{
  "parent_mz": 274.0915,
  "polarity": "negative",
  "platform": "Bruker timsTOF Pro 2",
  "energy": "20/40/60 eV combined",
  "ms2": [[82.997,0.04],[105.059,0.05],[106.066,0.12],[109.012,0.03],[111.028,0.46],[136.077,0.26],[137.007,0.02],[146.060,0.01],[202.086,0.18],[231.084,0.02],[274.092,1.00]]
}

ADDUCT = [M-H]-
FORMULA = C15H17NO2S
SMILES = c1ccsc1CCC(=O)Nc1cccc(COC)c1
